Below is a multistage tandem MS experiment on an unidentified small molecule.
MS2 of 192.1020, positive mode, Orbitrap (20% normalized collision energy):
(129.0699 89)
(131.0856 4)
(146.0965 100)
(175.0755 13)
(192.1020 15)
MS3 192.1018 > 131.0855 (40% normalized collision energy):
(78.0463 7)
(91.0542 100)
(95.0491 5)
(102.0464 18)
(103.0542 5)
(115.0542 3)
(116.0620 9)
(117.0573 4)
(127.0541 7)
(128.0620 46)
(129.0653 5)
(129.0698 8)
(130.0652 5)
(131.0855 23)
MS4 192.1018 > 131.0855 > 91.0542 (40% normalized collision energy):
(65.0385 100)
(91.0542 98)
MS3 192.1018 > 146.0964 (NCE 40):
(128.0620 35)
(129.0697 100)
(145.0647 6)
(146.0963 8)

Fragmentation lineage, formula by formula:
C11H14NO2+ -(CH3NO2)-> C10H11+ -(C3H4)-> C7H7+
C11H14NO2+ -(CH2O2)-> C10H12N+
Selected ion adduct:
[M+H]+
What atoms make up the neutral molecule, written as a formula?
C11H13NO2
Give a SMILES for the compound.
NC1(C(=O)O)CCc2ccccc2C1
